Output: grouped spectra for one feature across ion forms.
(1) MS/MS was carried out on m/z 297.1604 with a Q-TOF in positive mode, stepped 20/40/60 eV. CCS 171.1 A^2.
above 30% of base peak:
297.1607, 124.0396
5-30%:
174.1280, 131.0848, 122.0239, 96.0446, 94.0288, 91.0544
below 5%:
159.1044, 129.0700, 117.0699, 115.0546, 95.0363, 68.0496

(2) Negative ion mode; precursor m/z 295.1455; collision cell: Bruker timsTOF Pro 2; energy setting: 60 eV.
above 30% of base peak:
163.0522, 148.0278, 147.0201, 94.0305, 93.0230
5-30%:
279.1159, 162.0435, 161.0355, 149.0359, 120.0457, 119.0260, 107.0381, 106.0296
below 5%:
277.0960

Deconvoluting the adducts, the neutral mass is 296.1531 from 297.1604 as [M+H]+, 296.1528 from 295.1455 as [M-H]-.
{"formula": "C18H20N2O2", "fragments": "from the [M+H]+ precursor, 174.1280 C12H16N+, 131.0848 C10H11+, 124.0396 C6H6NO2+, 96.0446 C5H6NO+, 91.0544 C7H7+", "smiles": "CC1(c2ccccc2)CCCN(C(=O)c2cncc(O)c2)C1"}
